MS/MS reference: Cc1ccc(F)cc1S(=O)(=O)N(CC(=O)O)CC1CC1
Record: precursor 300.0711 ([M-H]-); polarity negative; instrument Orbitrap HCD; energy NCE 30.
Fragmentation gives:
Dominant, > 30 %: 173.007 | Intermediate, 5–30 %: 109.045 [C7H6F-] / 64.970 [HO2S-] / 242.065 [C11H13FNO2S-] | Minor, ≤ 5 %: 63.962 [O2S-]
